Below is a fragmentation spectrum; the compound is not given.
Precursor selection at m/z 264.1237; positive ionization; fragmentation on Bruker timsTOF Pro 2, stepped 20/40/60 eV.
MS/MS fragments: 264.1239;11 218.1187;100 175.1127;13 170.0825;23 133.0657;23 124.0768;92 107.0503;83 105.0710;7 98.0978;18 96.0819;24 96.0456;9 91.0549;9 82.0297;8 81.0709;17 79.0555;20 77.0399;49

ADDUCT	[M+H]+
FORMULA	C14H17NO4
SMILES	O=C(O)C(=O)N1CCCC(COc2ccccc2)C1
NAME	2-oxo-2-[3-(phenoxymethyl)piperidin-1-yl]acetic acid
